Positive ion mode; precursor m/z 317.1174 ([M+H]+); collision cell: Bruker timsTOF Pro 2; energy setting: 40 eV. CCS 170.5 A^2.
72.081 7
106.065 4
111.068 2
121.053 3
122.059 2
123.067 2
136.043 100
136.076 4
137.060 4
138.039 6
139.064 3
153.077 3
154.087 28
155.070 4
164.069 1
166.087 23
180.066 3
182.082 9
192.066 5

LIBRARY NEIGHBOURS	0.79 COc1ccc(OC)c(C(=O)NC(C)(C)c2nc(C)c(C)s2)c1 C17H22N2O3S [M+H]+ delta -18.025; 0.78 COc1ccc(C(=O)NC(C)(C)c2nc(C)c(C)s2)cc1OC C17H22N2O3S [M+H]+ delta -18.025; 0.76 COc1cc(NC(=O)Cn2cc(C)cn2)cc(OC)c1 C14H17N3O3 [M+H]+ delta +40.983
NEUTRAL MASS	316.1093
FORMULA	C13H20N2O5S
SMILES	CCS(=O)(=O)N(C)CC(=O)Nc1cc(OC)cc(OC)c1
NAME	N-(3,5-dimethoxyphenyl)-2-(N-methylethanesulfonamido)acetamide
